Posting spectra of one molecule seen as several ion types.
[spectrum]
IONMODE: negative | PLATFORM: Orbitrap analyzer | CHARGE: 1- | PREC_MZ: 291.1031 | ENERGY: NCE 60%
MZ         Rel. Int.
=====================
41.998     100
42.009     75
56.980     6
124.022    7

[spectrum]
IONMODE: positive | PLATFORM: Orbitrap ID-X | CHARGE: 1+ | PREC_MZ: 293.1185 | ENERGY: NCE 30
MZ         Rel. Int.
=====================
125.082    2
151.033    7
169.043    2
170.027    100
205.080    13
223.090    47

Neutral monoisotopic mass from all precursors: 292.1104 from 291.1031 as [M-H]-; 292.1112 from 293.1185 as [M+H]+.
Q: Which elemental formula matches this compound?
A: C12H16N6OS
Q: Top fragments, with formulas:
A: from the [M+H]+ precursor, 223.090 C11H15N2OS+, 205.080 C11H13N2S+, 151.033 C7H7N2S+
Q: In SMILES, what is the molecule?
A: CC(C)C(NC(=O)c1csc(C2CC2)n1)c1nn[nH]n1
